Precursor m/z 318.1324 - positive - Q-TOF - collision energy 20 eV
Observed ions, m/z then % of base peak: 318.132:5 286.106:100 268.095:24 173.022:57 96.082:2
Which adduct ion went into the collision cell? [M+H]+. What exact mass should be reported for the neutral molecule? 317.1239. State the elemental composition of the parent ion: C15H19F3NO3+. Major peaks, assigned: 286.106 C14H15F3NO2+; 268.095 C14H13F3NO+; 173.022 C8H4F3O+. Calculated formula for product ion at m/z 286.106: C14H15F3NO2+. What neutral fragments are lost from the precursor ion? CH4O (methanol) to 286.106. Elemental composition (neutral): C15H18F3NO3. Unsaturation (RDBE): 6. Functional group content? amide; alcohol; methoxy; benzene ring; piperidine; trifluoromethyl. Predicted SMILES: COC1(CO)CCN(C(=O)c2cccc(C(F)(F)F)c2)CC1.
